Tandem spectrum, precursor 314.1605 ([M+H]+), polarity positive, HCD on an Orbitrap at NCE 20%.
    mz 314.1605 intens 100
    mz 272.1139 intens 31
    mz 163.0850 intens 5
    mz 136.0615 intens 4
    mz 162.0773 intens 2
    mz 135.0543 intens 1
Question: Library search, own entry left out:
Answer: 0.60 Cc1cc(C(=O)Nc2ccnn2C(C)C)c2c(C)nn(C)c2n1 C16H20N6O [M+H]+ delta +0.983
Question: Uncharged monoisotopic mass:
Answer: 313.1539
Question: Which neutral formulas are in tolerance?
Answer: C16H27NOS2 (-0.6 ppm), C12H24FNO7 (-1.5 ppm), C16H19N5O2 (-2.1 ppm); 12 CHNOPSFCl formulas within 5 ppm
Question: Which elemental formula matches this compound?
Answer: C16H19N5O2
Question: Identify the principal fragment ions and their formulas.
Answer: 272.1139 C13H14N5O2+; 163.0850 C7H9N5+; 136.0615 C5H6N5+
Question: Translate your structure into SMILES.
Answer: CC(C)Oc1ccc(OCCn2cnc3c(N)ncnc32)cc1
